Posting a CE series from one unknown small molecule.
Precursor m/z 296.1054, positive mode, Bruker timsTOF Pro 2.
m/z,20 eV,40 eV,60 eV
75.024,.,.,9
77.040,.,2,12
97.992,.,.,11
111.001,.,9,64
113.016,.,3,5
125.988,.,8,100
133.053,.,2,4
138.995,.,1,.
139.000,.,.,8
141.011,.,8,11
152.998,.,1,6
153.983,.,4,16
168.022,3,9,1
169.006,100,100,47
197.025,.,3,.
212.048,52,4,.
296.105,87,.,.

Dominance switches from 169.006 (C8H6ClO2+) to 125.988 (C6H3ClO+) across the collision energy range.
Adduct: [M+H]+
Fragments: 212.048 C10H11ClNO2+; 169.006 C8H6ClO2+; 153.983 C7H3ClO2+; 141.011 C7H6ClO+; 125.988 C6H3ClO+; 111.001 C6H4Cl+; 97.992 C5H3Cl+; 77.040 C6H5+
Formula: C15H18ClNO3
Smiles: COc1cc(Cl)ccc1C(=O)N1CCOCC1C1CC1
